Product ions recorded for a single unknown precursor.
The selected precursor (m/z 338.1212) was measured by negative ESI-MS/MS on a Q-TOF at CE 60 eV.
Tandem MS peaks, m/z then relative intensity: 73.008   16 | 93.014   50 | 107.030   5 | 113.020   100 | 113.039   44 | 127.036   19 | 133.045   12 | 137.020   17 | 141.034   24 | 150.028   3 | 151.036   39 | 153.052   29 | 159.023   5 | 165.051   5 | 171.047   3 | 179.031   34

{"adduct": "[M-H]-", "formula": "C17H19F2NO4", "groups": "carboxylic acid, amide, benzene ring, aryl fluoride", "name": "2-{1-[2-(3,4-difluorophenyl)cyclopropyl]-N-(oxan-4-yl)formamido}acetic acid", "smiles": "O=C(O)CN(C(=O)C1CC1c1ccc(F)c(F)c1)C1CCOCC1"}
